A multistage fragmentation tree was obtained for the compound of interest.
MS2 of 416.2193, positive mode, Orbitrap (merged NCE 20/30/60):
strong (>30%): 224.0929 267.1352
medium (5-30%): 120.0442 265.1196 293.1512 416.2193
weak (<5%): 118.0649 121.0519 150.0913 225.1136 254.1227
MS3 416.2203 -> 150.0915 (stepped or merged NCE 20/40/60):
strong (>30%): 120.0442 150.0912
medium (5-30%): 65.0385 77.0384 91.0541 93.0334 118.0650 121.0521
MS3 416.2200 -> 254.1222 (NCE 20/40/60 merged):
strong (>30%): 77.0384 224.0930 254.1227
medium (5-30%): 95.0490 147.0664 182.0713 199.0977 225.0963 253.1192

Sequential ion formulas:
C23H26N7O+ -(C14H14N6)-> C9H12NO+
Q: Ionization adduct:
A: [M+H]+
Q: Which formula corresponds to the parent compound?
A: C23H25N7O
Q: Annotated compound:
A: 6-[4-(2-methoxyphenyl)piperazin-1-yl]-1-methyl-N-phenyl-1H-pyrazolo[3,4-d]pyrimidin-4-amine
Q: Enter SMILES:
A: O(C)c1ccccc1N1CCN(c2nc(Nc3ccccc3)c3cnn(C)c3n2)CC1
